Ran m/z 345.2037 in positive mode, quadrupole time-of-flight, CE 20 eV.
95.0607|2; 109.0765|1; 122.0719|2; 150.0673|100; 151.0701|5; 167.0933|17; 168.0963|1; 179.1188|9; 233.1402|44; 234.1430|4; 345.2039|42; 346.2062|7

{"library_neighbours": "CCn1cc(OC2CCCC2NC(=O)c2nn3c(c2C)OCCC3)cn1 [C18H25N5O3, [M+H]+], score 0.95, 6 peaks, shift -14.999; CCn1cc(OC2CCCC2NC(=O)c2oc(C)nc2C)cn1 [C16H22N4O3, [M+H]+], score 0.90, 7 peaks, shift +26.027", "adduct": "[M+H]+", "neutral_mass": "344.1961", "candidate_formulas": "C17H24N6O2 (+1.0 ppm), C14H28ClF3N4 (+2.8 ppm), C11H29ClN6O4 (+7.4 ppm); 36 CHNOPSFCl formulas within 10 ppm", "formula": "C17H24N6O2", "precursor_ion": "C17H25N6O2+", "rdbe": "9", "smiles": "CC(C)c1nc(C2(NC(=O)c3cnc(N(C)C)cn3)CCCC2)no1"}
